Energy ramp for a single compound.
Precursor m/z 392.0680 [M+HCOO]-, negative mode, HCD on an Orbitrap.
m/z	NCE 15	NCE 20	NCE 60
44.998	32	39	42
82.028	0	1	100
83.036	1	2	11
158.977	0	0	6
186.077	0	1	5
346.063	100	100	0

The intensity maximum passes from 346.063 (C16H14Cl2N5-) at low energy to 82.028 (C2H2N4-) at high energy.
fragments: 346.063 C16H14Cl2N5-, 83.036 C2H3N4-, 82.028 C2H2N4-
formula: C16H15Cl2N5
smiles: c1cc(NCc2c(Cl)cccc2Cl)ccc1CNc1ncn[nH]1
name: N-{4-[(2,6-dichlorobenzyl)amino]benzyl}-1H-1,2,4-triazol-5-amine
